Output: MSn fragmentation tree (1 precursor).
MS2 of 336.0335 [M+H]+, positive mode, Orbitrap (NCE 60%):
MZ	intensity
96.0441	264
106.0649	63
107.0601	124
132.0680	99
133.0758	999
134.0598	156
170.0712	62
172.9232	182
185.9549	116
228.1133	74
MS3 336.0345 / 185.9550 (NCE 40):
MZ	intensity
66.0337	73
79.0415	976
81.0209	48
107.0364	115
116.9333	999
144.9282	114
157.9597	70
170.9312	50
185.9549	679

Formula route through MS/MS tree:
C14H15BrN3O2+, minus C8H10N2O gives C6H5BrNO+
Formula: C14H14BrN3O2
Smiles: CN(C(=O)c1ccc(Br)o1)C1CN(c2ccccn2)C1
